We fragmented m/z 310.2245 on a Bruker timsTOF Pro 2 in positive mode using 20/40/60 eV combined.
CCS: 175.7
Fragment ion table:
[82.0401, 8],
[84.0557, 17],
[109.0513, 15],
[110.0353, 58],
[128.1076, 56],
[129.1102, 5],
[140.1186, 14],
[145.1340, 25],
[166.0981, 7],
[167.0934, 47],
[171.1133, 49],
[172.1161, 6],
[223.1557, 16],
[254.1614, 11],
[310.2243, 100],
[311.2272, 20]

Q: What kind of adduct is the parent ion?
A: [M+H]+
Q: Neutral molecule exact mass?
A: 309.2165
Q: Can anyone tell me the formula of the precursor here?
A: C15H28N5O2+
Q: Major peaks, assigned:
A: 171.1133 C8H15N2O2+; 167.0934 C7H11N4O+; 145.1340 C7H17N2O+; 128.1076 C7H14NO+; 110.0353 C4H4N3O+
Q: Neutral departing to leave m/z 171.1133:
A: C7H13N3
Q: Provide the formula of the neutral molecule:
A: C15H27N5O2
Q: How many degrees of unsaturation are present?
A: 5
Q: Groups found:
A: tertiary amine; urea; morpholine; pyrazole
Q: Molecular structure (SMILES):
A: CC(CN1CCOCC1)NC(=O)Nc1ccnn1C(C)(C)C
